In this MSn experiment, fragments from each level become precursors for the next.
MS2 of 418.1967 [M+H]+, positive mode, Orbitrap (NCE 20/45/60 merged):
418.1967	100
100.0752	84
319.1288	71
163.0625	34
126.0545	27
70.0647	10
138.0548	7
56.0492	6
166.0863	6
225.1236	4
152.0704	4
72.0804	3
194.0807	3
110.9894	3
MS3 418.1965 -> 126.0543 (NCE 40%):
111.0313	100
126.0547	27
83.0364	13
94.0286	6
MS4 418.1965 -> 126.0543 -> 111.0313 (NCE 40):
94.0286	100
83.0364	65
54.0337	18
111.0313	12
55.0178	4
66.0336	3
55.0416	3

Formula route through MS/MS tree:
C21H28N3O6+ -(C15H20N2O4)-> C6H8NO2+ -(CH3)-> C5H5NO2+
Formula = C21H27N3O6
Smiles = COc1ccc(NC(=O)Cn2cc(OC)c(=O)cc2CN2CCOCC2)cc1OC
